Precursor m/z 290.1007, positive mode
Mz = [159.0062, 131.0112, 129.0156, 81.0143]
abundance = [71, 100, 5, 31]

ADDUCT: [M+H]+
FORMULA: C13H14F3NO3
FRAGMENTS: 159.0062 C7H2F3O+, 131.0112 C6H2F3+
NAME: 2-[N-(butan-2-yl)-1-(2,3,4-trifluorophenyl)formamido]acetic acid
SMILES: CCC(C)N(CC(=O)O)C(=O)c1ccc(F)c(F)c1F
INSTRUMENT: Bruker timsTOF Pro 2
COLLISION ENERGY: 60 eV
CCS: 155.8
